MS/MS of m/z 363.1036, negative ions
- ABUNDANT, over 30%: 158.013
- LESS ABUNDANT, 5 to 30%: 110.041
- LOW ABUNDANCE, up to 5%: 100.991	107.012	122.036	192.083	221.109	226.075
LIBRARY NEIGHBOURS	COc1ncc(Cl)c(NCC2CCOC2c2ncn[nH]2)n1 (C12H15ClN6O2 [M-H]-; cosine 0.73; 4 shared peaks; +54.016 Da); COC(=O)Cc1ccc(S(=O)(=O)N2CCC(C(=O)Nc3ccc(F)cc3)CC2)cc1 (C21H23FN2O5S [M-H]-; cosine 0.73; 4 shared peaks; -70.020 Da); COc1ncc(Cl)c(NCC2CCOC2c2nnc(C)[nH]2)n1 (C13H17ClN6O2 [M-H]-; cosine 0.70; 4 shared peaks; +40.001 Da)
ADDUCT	[M-H]-
FORMULA	C17H18ClFN4O2
FRAGMENTS	158.013 C5H5ClN3O-; 110.041 C6H5FN-
SMILES	Cn1ncc(N2CCC(C(=O)Nc3cccc(F)c3)CC2)c(Cl)c1=O
INSTRUMENT	Bruker timsTOF Pro 2
COLLISION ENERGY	40 eV
CCS	188.5
